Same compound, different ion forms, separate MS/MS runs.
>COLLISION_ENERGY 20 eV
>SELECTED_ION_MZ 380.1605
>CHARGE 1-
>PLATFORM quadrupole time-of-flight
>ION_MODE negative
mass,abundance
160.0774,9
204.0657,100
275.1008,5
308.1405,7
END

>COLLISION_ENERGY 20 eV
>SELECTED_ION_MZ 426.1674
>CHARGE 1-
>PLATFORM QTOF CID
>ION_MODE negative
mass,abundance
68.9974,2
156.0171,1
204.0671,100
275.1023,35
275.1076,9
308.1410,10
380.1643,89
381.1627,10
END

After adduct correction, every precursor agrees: 381.1678 from 380.1605 as [M-H]-; 381.1692 from 426.1674 as [M+HCOO]-.
formula: C21H23N3O4
fragments: from the [M+HCOO]- precursor, 380.1643 C21H22N3O4-, 308.1410 C18H18N3O2-, 275.1023 C14H15N2O4-, 204.0671 C11H10NO3-
smiles: CC(OC(=O)c1cccc(N2CCCC2=O)c1)C(=O)NCCc1ccncc1
name: 1-{[2-(pyridin-4-yl)ethyl]carbamoyl}ethyl 3-(2-oxopyrrolidin-1-yl)benzoate
